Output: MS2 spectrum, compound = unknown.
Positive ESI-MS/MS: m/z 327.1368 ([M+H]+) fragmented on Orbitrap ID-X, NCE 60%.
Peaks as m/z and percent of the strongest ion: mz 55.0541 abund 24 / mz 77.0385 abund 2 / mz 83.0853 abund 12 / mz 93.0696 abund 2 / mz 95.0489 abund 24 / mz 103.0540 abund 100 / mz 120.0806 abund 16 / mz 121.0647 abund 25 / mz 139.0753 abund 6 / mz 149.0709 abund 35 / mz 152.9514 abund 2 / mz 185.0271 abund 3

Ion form [M+H]+; neutral M computed as 327.1368 - 1.0073 = 326.1295.
25 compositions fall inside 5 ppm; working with C15H22N2O4S (-1.5 ppm; RDBE 6).
Working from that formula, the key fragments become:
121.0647 C8H9O+, loss of C7H14N2O3S
103.0540 C8H7+, loss of C7H16N2O4S
95.0489 C6H7O+, loss of C9H16N2O3S
83.0853 C6H11+, loss of C9H12N2O4S
55.0541 C4H7+, loss of C11H16N2O4S
Which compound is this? Hydroxyhexamide, C15H22N2O4S, SMILES c1cc(S(=O)(=O)NC(=O)NC2CCCCC2)ccc1C(C)O.
